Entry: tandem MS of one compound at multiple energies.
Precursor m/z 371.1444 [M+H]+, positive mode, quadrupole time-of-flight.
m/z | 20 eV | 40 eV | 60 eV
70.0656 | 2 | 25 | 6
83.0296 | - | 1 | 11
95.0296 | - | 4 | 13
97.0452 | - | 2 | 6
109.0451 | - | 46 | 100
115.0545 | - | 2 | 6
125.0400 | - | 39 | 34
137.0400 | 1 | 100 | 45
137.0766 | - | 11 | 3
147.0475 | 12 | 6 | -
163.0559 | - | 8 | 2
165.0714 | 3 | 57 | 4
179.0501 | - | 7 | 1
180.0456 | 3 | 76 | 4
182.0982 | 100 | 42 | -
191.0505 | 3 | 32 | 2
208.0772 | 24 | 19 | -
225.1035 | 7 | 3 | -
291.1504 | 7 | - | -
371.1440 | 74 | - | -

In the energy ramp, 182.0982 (C10H13FNO+) starts as the base peak and 109.0451 (C7H6F+) ends as it.
Major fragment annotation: 208.0772 C11H11FNO2+, 191.0505 C11H8FO2+, 182.0982 C10H13FNO+, 180.0456 C9H7FNO2+, 165.0714 C10H10FO+, 147.0475 C6H11O2S+, 137.0766 C9H10F+, 137.0400 C8H6FO+. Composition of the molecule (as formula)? C17H23FN2O4S. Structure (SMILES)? CS(=O)(=O)CC1(CNC(=O)N2CCC(Oc3cccc(F)c3)C2)CC1.
